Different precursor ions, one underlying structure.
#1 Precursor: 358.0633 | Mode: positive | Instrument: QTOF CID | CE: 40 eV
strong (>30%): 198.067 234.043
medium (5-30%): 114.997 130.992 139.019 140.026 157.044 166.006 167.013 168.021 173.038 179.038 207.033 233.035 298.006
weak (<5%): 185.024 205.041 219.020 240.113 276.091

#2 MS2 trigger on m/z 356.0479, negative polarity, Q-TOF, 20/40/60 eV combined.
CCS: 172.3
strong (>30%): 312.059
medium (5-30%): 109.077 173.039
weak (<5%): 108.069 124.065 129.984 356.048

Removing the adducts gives 357.0560 from 358.0633 as [M+H]+, 357.0552 from 356.0479 as [M-H]-.
So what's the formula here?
C14H16ClN3O4S
Annotated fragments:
from the [M-H]- precursor, 312.059 C13H15ClN3O2S-; 173.039 C6H9N2O2S-; 109.077 C6H9N2-
Enter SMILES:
Cc1ccc(Cl)c(C(=O)O)c1NS(=O)(=O)c1cn(C(C)C)cn1
